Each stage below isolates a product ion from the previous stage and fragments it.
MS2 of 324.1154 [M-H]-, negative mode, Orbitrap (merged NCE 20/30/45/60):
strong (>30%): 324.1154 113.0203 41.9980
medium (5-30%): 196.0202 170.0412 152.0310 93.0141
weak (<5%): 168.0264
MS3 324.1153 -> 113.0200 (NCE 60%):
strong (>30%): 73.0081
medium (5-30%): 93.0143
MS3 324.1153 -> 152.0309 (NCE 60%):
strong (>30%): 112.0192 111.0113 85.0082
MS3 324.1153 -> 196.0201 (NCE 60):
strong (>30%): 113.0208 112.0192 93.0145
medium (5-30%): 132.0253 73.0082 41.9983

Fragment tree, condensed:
C15H16F2N3O3- -(C9H13N3O3)-> C6H3F2-
C15H16F2N3O3- -(C7H12N2O3)-> C8H4F2N-
Top-ranked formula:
C15H17F2N3O3
Structure, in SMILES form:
O=C(CNC(=O)c1ccc(F)c(F)c1)NC1CCCCNC1=O
